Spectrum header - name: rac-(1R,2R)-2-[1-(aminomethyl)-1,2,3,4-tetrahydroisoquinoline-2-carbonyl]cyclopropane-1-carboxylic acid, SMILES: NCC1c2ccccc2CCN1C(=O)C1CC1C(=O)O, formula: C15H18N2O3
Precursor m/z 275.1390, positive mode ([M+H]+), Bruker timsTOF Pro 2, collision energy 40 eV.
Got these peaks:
85.0288 45
91.0547 27
105.0704 20
113.0240 121
115.0549 31
117.0706 261
127.0555 32
128.0623 89
129.0704 590
130.0644 31
131.0734 146
132.0813 67
134.0959 32
144.0803 61
146.0974 999
